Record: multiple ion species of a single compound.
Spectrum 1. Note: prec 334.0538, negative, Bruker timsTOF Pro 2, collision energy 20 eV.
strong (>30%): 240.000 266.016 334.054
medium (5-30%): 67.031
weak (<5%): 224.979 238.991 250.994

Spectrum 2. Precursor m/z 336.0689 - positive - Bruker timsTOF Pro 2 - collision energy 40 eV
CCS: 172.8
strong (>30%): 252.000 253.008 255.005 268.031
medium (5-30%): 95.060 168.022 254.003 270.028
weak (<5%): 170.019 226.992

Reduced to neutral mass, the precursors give 335.0611 from 334.0538 as [M-H]-, 335.0616 from 336.0689 as [M+H]+.
formula	C14H14ClN5OS
fragments	from the [M-H]- precursor, 266.016 C11H9ClN3OS-; 240.000 C9H7ClN3OS-; 67.031 C3H3N2-
smiles	C(CSc1nnc(-c2cc(Cl)ccc2OC)[nH]1)n1cccn1
